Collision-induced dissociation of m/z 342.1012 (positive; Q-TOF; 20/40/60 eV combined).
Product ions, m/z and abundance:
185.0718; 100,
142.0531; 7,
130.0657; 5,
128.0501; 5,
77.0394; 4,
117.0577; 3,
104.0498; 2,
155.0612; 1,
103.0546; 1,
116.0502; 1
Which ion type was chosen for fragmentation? [M+H]+
Monoisotopic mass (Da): 341.0931
Indicative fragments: 77.0394 = phenyl
Give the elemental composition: C18H16ClN3O2
Which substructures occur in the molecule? amide; methoxy; benzene ring; pyrazole; aryl chloride
Assigned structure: COc1ccc(Cl)c(NC(=O)c2nn(-c3ccccc3)cc2C)c1
